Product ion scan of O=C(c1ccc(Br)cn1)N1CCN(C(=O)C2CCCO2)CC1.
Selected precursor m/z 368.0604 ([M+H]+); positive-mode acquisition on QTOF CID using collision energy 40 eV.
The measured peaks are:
#m/z | I | Ion
71.050 | 6 | C4H7O+
155.945 | 19 | C5H3BrN+
173.956 | 3 | 
182.956 | 8 | C6H4BrN2+
183.940 | 24 | C6H3BrNO+
226.983 | 100 | C8H8BrN2O+
252.014 | 8 | C10H11BrN3+
252.997 | 7 | C10H10BrN2O+
270.024 | 30 | C10H13BrN3O+
CCS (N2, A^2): 171.2
